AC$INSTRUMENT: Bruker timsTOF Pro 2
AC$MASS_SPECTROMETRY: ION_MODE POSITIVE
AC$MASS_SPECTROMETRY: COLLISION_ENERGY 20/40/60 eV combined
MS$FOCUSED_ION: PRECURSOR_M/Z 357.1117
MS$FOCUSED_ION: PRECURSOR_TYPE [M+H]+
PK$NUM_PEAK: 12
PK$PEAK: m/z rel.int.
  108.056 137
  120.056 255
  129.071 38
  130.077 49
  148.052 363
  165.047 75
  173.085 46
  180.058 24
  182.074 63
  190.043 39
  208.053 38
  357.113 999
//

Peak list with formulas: 165.047 C10H10Cl+, 120.056 C6H6N3+, 108.056 C5H6N3+. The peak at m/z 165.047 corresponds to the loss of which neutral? C8H8N4O2. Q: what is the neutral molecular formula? C18H17ClN4O2. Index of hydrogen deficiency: 12. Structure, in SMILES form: Cc1cc(Cl)cc2c1CN(C(=O)c1cc(-c3cnn(C)c3)no1)CC2. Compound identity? 6-chloro-8-methyl-2-[3-(1-methyl-1H-pyrazol-4-yl)-1,2-oxazole-5-carbonyl]-1,2,3,4-tetrahydroisoquinoline.
